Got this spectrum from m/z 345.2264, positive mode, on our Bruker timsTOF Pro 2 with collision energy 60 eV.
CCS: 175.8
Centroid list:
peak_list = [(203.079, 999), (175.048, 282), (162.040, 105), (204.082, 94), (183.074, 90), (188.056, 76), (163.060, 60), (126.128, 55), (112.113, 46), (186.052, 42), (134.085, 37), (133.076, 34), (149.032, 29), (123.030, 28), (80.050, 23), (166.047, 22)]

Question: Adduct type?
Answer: [M+H]+
Question: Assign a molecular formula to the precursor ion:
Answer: C17H28F3N4+
Question: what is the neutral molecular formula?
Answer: C17H27F3N4
Question: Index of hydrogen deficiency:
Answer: 5
Question: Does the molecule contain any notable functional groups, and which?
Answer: secondary amine, tertiary amine, piperidine, imidazole, trifluoromethyl
Question: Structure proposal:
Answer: CN1CCC(C)(CNCc2c(C(F)(F)F)nc3n2CCCC3)CC1
